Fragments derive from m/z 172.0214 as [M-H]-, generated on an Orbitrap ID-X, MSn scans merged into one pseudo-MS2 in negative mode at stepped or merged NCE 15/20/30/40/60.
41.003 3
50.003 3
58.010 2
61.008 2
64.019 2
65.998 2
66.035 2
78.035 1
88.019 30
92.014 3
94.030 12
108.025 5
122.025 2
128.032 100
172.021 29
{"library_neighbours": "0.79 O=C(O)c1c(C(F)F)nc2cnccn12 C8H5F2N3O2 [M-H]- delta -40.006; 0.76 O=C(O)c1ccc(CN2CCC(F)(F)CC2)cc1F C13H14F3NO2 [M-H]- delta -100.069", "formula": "C7H5F2NO2", "precursor_ion": "C7H4F2NO2-", "smiles": "O=C(O)c1ccc(C(F)F)nc1", "name": "6-(DIFLUOROMETHYL)NICOTINIC ACID"}
